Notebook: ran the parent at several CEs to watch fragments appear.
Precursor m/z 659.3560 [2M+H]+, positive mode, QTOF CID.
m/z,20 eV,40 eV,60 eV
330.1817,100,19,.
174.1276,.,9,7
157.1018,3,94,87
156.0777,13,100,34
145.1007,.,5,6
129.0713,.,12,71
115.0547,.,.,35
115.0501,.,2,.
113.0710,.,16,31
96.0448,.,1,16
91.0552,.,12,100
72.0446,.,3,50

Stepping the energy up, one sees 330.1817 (C18H24N3O3+) lose its lead to 91.0552 (C7H7+).
1. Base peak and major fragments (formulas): 330.1817 C18H24N3O3+; 157.1018 C12H13+; 156.0777 C6H10N3O2+; 129.0713 C10H9+; 115.0547 C9H7+; 113.0710 C5H9N2O+; 96.0448 C5H6NO+; 91.0552 C7H7+
2. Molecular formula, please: C18H23N3O3
3. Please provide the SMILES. N(C(=O)NC(c1ccccc1)C1(CO)CCC1)c1c(C)noc1C
